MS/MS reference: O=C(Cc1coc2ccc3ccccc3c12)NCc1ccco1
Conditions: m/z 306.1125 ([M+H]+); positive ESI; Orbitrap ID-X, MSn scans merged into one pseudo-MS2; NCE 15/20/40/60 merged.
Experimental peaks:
Product m/z;Intensity
81.0331;100
181.0647;99
238.0863;73
152.0620;56
221.0598;43
153.0698;39
165.0699;23
53.0383;17
209.0597;16
195.0804;10
182.0725;8
164.0620;6
210.0914;5
167.0855;4
151.0541;3
